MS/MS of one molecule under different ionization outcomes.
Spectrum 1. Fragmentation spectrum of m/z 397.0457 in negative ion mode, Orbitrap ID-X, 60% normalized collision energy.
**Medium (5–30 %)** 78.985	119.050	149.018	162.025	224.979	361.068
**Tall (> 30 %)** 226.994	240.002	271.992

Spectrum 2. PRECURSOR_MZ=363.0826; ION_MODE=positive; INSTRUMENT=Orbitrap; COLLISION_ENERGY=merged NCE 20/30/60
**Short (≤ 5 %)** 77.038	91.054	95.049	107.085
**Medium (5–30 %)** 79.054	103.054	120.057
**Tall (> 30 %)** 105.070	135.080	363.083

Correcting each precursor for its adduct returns 362.0763 from 397.0457 as [M+Cl]-, 362.0753 from 363.0826 as [M+H]+.
Formula: C17H18N2O3S2
Fragments: from the [M+Cl]- precursor, 361.068 C17H17N2O3S2-; 162.025 C8H6N2S-; 149.018 C7H5N2S-; 119.050 C8H7O-; 78.985 CH3O2S-
Smiles: c1ccc(S(C)(=O)=O)c2nc(NCCc3ccc(OC)cc3)sc12
